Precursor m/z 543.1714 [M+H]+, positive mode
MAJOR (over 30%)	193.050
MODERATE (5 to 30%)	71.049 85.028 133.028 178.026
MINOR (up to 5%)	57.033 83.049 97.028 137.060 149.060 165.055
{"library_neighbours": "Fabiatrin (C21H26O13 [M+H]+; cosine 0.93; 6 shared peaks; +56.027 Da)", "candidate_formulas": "C23H28F2N4O7S (-1.0 ppm), C24H30O14 (+1.0 ppm), C18H23F5N8O6 (-3.6 ppm); 293 CHNOPSFCl formulas within 5 ppm", "formula": "C24H30O14", "smiles": "COc1cc2ccc(=O)oc2cc1OC1OC(COC2OC(C)C(O)C(O)C2O)C(O)C(OC(C)=O)C1O", "instrument": "Orbitrap ID-X", "collision_energy": "NCE 60%"}
